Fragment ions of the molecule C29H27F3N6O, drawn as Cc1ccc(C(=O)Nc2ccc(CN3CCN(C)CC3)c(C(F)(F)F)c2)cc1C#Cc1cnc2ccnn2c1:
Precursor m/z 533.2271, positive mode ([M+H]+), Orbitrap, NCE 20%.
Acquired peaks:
{"mzs": [99.0915, 101.1071, 260.0823, 433.1288, 533.2285],
 "intensities": [8, 100, 30, 8, 9],
 "ann": ["C5H11N2+", "C5H13N2+", "C16H10N3O+", "C24H16F3N4O+", "C29H28F3N6O+"]}
